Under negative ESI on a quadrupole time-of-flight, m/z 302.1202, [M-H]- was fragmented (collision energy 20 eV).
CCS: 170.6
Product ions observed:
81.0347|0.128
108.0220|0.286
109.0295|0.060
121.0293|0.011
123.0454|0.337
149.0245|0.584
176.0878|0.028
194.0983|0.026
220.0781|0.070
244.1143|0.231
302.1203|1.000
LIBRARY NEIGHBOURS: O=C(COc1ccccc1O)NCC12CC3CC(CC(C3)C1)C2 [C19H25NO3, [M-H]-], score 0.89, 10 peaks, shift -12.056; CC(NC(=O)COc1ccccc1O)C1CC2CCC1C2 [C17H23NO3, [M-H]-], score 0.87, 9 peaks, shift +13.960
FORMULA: C17H18FNO3
SMILES: O=C(COc1ccccc1O)NCCCc1cccc(F)c1
